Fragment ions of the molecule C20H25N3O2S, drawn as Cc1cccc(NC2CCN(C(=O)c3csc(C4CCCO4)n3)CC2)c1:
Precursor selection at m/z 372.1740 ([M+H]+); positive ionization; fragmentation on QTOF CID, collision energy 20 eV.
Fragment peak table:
strong (>30%): 289.1009 372.1745 [C20H26N3O2S+] 265.1010 [C13H17N2O2S+]
medium (5-30%): 182.0278 [C8H8NO2S+] 84.0813 [C5H10N+] 211.0543 253.1009
